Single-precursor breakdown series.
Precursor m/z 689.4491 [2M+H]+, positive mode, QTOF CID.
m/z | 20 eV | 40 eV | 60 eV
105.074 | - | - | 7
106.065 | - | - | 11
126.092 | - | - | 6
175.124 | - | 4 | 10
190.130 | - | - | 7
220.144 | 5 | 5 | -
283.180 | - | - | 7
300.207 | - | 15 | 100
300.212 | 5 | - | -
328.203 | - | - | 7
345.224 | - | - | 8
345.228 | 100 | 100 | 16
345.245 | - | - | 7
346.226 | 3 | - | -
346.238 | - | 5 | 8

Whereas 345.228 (C19H29N4O2+) is the most intense fragment under gentle conditions, 300.207 (C18H26N3O+) prevails under harsh ones.
Can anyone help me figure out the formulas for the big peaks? 345.228 C19H29N4O2+, 300.207 C18H26N3O+, 175.124 C11H15N2+, 106.065 C7H8N+. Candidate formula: C19H28N4O2. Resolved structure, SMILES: NC(=O)C1CCCN1Cc1cccc(NC(=O)C2CCCC(N)C2)c1. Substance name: 1-{[3-(3-aminocyclohexaneamido)phenyl]methyl}pyrrolidine-2-carboxamide.
